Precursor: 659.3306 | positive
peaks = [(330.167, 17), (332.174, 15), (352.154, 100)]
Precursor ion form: [2M+H]+. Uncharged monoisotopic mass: 329.1627. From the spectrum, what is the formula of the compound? C19H23NO4. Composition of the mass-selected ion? C38H47N2O8+. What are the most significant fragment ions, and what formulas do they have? 330.167 C19H24NO4+. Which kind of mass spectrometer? Bruker timsTOF Pro 2. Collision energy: 40 eV. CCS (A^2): 247.2.
